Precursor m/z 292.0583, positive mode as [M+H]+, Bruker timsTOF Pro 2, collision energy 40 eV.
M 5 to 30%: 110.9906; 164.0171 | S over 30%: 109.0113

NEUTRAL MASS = 291.0500
FORMULA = C13H13N3OS2
FRAGMENTS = 164.0171 C8H6NOS+
SMILES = CCn1ccnc1SCc1ncc(-c2cccs2)o1
